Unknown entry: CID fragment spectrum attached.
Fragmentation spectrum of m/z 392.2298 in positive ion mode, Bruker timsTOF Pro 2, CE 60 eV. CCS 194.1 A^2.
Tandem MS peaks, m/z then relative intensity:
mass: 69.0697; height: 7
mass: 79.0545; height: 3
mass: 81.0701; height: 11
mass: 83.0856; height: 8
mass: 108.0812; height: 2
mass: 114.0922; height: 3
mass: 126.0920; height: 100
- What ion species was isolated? [M+H]+
- Which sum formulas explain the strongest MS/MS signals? 126.0920 C7H12NO+; 83.0856 C6H11+; 81.0701 C6H9+
- Identify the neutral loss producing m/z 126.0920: C12H18N4O3
- Give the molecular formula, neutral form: C19H29N5O4
- Can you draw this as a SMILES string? CC(C)(NC(=O)C1CCC(NC(=O)C2CCCC2)CC1)c1noc(C(N)=O)n1
